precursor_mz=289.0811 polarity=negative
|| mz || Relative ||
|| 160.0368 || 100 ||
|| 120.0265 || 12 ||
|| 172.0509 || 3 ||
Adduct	[M-H]-
Formula	C12H13F3N2O3
Name	methyl 2-(2-{[3-(trifluoromethyl)phenyl]amino}acetamido)acetate
Smiles	COC(=O)CNC(=O)CNc1cccc(C(F)(F)F)c1
Instrument	Bruker timsTOF Pro 2
Collision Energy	40 eV
Ccs	167.9
